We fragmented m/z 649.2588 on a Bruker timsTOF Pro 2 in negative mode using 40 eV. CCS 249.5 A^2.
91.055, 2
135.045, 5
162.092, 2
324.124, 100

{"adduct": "[2M-H]-", "formula": "C19H19NO4", "fragments": "324.124 C19H18NO4-; 135.045 C8H7O2-", "smiles": "CC(NC(=O)Cc1cccc(C(=O)O)c1)C1COc2ccccc21"}
